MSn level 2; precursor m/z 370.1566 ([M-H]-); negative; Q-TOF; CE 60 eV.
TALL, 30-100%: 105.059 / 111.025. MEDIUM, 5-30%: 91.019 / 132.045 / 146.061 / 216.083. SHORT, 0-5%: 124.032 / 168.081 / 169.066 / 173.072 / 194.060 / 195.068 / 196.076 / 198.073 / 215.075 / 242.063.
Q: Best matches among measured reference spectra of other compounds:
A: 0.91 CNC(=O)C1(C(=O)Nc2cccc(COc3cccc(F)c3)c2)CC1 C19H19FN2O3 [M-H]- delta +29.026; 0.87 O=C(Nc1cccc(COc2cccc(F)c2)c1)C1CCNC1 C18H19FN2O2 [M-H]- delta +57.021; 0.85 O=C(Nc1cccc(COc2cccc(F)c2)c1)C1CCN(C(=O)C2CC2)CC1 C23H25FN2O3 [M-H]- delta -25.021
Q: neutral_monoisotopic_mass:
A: 371.1645
Q: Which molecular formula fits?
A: C20H22FN3O3
Q: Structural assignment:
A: CN1CCN(CC(=O)Nc2cccc(COc3cccc(F)c3)c2)CC1=O
